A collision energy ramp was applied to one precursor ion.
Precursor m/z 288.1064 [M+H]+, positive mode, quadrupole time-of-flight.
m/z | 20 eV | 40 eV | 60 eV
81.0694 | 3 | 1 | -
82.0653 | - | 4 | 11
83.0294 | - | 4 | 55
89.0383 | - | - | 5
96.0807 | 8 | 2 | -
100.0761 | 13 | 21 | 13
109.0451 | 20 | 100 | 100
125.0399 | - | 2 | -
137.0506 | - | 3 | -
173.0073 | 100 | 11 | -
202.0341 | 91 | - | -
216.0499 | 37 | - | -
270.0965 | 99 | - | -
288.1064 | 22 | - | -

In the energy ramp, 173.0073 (C7H6FO2S+) starts as the base peak and 109.0451 (C7H6F+) ends as it.
Assign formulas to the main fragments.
270.0965 C13H17FNO2S+, 216.0499 C9H11FNO2S+, 202.0341 C8H9FNO2S+, 173.0073 C7H6FO2S+, 109.0451 C7H6F+, 100.0761 C5H10NO+, 82.0653 C5H8N+
Which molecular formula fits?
C13H18FNO3S
Candidate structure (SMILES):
Cc1cc(F)ccc1S(=O)(=O)N1CCC(O)CC1C
